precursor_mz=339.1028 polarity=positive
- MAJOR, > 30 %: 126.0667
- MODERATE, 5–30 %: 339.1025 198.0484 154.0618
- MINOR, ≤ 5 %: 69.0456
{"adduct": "[M+H]+", "candidate_formulas": "C15H16ClFN4O2 (+2.8 ppm), C23H14O3 (+3.6 ppm), C10H16F2N6O3S (-5.2 ppm), C13H20FO7P (+7.3 ppm); 93 CHNOPSFCl formulas within 10 ppm", "formula": "C15H16ClFN4O2", "precursor_ion": "C15H17ClFN4O2+", "smiles": "c12c(Cl)ccc(F)c1CCCN2C(=O)Cn1nc(C)n(C)c1=O", "instrument": "Bruker timsTOF Pro 2", "collision_energy": "20/40/60 eV combined", "ccs": "171.8"}
